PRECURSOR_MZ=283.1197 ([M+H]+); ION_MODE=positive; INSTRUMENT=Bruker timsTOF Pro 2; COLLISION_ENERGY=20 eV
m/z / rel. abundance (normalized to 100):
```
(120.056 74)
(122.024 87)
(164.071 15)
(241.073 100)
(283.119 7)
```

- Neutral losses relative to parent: C3H6 (propene) to 241.073
- Formula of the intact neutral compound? C15H14N4O2
- Propose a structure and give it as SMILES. CC(C)Oc1ncccc1-c1nc(-c2ccccn2)no1
- So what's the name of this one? 2-(propan-2-yloxy)-3-[3-(pyridin-2-yl)-1,2,4-oxadiazol-5-yl]pyridine
